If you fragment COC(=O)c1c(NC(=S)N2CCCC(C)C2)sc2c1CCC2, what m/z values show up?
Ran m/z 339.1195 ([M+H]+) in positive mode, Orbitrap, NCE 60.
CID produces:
[55.054, 999] [C4H7+] [71.990, 52] [C2H2NS+] [83.085, 467] [C6H11+] [84.080, 38] [C5H10N+] [98.096, 36] [C6H12N+] [109.088, 161] [142.068, 547] [C7H12NS+] [207.989, 208] [C9H6NOS2+]
